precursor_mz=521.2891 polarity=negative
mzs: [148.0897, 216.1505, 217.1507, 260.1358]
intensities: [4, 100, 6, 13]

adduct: [2M-H]-
neutral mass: 261.1477
formula: C14H19N3O2
smiles: Cc1cc(N2CCCC(C(=O)O)C2)nc(C2CC2)n1
name: 1-(2-cyclopropyl-6-methylpyrimidin-4-yl)piperidine-3-carboxylic acid
instrument: Bruker timsTOF Pro 2
collision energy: 60 eV
ccs: 230.6
